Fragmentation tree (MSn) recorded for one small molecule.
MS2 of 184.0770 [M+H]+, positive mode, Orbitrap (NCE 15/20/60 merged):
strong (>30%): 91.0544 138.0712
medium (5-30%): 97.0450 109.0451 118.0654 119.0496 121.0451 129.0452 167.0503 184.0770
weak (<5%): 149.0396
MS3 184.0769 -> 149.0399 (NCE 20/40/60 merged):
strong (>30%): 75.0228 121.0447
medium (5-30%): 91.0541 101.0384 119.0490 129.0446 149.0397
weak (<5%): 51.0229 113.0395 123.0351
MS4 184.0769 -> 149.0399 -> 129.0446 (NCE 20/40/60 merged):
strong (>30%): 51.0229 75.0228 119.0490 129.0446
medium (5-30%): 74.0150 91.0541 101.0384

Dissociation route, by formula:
C9H11FNO2+ -(H5NO)-> C9H6FO+
1. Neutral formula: C9H10FNO2
2. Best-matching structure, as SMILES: c1cc(F)ccc1CC(N)C(=O)O
3. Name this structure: p-FLUOROPHENYLALANINE
